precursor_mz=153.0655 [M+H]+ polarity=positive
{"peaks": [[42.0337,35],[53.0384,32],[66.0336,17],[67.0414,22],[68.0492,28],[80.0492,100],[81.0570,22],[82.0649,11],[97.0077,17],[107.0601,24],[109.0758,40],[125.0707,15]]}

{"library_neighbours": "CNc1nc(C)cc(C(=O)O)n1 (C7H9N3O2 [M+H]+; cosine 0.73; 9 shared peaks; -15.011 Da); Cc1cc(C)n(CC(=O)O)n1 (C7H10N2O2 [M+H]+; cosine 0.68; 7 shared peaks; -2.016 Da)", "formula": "C7H8N2O2", "smiles": "Cc1cc(C(=O)O)c(C)nn1", "instrument": "Orbitrap ID-X", "collision_energy": "NCE 60%"}
